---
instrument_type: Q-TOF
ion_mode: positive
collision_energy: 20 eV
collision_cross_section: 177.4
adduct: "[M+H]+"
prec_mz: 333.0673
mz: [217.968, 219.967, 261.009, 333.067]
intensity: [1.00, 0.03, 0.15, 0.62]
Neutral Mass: 332.0598
Candidate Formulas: C13H17ClN2O4S (+0.8 ppm), C14H10ClFN6O (+3.5 ppm), C17H14FO4P (-4.1 ppm); 100 CHNOPSFCl formulas within 10 ppm
Formula: C13H17ClN2O4S
Fragments: 261.009 C9H10ClN2O3S+; 217.968 C7H5ClNO3S+
Smiles: CCC1COCCN1C(=O)c1ccc(S(N)(=O)=O)c(Cl)c1
